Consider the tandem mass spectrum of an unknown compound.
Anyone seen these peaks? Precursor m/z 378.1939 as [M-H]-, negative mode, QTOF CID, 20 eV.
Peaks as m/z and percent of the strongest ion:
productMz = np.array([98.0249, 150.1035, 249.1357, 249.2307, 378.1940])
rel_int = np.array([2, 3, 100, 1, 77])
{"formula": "C21H25N5O2", "smiles": "CC(=O)NC(Cc1c[nH]c2ccccc12)C(=O)N1CCC(c2ccn[nH]2)CC1"}
